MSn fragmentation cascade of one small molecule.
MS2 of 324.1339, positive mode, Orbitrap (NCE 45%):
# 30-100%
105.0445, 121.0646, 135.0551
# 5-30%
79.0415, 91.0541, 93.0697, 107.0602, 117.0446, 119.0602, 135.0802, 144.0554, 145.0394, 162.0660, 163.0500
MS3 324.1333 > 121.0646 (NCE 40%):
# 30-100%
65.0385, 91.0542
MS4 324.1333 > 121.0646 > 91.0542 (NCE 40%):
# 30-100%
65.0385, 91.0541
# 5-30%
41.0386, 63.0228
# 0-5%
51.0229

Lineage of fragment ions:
C18H18N3O3+ -(C10H9N3O2)-> C8H9O+ -(CH2O)-> C7H7+
What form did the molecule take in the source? [M+H]+
Composition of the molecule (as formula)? C18H17N3O3
Proper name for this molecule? 3-(2-METHOXYPHENYL)-N-[3-(PYRIDIN-3-YL)-1,2-OXAZOL-5-YL]PROPANAMIDE
Which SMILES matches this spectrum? COc1ccccc1CCC(=O)Nc1cc(-c2cccnc2)no1
